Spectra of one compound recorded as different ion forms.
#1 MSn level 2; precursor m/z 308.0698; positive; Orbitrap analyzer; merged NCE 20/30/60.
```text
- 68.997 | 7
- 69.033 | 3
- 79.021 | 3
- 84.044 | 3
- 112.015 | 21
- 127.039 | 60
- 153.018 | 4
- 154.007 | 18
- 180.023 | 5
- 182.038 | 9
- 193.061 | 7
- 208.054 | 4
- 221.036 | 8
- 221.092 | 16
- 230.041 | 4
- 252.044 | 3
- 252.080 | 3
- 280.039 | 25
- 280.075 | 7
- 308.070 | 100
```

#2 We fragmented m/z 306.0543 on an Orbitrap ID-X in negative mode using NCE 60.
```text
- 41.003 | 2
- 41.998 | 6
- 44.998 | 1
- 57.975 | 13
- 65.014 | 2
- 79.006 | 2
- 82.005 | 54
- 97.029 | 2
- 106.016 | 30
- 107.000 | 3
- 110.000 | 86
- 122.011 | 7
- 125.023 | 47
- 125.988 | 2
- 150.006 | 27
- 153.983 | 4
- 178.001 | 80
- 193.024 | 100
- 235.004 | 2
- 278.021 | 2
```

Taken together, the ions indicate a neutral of 307.0625 from 308.0698 as [M+H]+, 307.0616 from 306.0543 as [M-H]-.
FORMULA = C13H13N3O4S
FRAGMENTS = from the [M+H]+ precursor, 280.075 C12H14N3O3S+, 280.039 C11H10N3O4S+, 182.038 C7H8N3OS+, 154.007 C5H4N3OS+, 127.039 C6H7O3+
SMILES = COc1coc(C(=O)Nc2nnc(C3CCC3)s2)cc1=O
